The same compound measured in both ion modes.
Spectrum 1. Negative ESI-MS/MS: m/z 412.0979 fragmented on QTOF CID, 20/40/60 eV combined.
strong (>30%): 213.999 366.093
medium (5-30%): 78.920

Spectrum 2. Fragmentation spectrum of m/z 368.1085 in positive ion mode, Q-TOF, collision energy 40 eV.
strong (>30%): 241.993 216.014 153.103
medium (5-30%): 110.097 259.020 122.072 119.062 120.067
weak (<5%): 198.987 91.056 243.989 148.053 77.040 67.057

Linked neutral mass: 367.0997 from 412.0979 as [M+HCOO]-; 367.1012 from 368.1085 as [M+H]+
Which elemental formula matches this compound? C15H22BrN5O. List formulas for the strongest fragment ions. from the [M+H]+ precursor, 259.020 C8H12BrN4O+, 241.993 C8H9BrN3O+, 216.014 C7H11BrN3+, 153.103 C8H13N2O+, 110.097 C7H12N+. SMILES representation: CN(C)c1cc(NC(=O)NC2CC3CCC(C2)N3)ncc1Br.
